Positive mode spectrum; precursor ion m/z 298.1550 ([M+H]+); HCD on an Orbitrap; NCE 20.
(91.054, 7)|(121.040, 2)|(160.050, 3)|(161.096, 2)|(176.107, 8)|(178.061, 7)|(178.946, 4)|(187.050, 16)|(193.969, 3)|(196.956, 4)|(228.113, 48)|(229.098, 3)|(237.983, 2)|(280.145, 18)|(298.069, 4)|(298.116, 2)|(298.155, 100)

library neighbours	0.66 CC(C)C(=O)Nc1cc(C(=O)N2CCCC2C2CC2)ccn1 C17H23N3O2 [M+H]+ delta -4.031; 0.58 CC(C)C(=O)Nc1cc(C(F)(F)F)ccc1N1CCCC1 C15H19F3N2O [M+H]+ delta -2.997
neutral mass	297.1477
formula	C17H19N3O2
rdbe	10
groups	amide; benzene ring; pyridine
smiles	n1ccc(C(=O)NCc2ccccc2)cc1NC(=O)C(C)C
